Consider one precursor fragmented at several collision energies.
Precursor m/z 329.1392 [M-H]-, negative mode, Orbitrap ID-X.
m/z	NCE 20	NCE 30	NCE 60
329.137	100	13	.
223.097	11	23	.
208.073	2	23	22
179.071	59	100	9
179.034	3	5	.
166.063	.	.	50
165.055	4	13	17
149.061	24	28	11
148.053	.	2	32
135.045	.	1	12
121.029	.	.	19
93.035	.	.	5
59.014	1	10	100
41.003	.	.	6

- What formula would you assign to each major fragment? 223.097 C12H15O4-; 208.073 C11H12O4-; 179.071 C10H11O3-; 166.063 C9H10O3-; 165.055 C9H9O3-; 149.061 C9H9O2-; 148.053 C9H8O2-; 135.045 C8H7O2-
- Which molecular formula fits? C19H22O5
- Identified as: 3-(4-hydroxy-3-methoxyphenyl)propyl 3-(4-hydroxyphenyl)propanoate
- Deduced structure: c1cc(CCC(=O)OCCCc2ccc(O)c(OC)c2)ccc1O
- List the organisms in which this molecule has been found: Dendrobium plicatile
